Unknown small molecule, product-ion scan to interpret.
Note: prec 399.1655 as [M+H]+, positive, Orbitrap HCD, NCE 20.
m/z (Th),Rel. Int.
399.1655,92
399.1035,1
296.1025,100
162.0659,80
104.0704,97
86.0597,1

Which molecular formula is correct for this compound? C20H22N4O5. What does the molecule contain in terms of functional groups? ester; amide; guanidine; benzene ring. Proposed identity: Camostat Mesilate. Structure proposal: CN(C)C(=O)COC(=O)Cc1ccc(OC(=O)c2ccc(N=C(N)N)cc2)cc1.
